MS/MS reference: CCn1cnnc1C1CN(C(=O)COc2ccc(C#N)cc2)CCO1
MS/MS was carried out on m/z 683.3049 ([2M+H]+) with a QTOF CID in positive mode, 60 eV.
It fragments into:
342.155 (999, C17H20N5O3+), 126.066 (249, C5H8N3O+), 245.091 (245, C13H13N2O3+), 223.122 (56), 281.046 (41), 147.066 (40, C7H7N4+), 99.068 (39), 181.110 (31, C8H13N4O+)
CCS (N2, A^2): 239.6
